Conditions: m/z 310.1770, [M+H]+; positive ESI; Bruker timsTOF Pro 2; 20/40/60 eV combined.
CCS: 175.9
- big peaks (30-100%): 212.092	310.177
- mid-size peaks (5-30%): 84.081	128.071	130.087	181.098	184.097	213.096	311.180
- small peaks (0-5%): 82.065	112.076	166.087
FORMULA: C15H23N3O4
GROUPS: carboxylic acid; amide; pyrrolidine
SMILES: C(CC(=O)N1CCC(C)(C(=O)O)C1)c1nc(C(C)(C)C)no1
